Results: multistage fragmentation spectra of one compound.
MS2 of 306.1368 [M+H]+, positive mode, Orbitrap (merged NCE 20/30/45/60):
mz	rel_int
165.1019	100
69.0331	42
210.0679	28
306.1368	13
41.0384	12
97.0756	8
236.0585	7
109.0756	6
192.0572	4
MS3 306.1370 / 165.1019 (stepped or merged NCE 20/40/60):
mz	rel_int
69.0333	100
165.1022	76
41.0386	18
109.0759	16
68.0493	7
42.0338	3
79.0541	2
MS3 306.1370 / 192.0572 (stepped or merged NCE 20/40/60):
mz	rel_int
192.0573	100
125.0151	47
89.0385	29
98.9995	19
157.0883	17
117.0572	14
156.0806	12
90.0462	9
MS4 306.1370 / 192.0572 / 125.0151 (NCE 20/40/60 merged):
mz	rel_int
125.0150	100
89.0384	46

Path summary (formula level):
C16H21ClN3O+, minus C7H8ClN gives C9H13N2O+
C16H21ClN3O+, minus C5H10N2O gives C11H11ClN+, minus C4H5N gives C7H6Cl+
{"formula": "C16H20ClN3O", "smiles": "Cc1cc(C)n(CC(C)C(=O)Nc2cc(Cl)ccc2C)n1"}
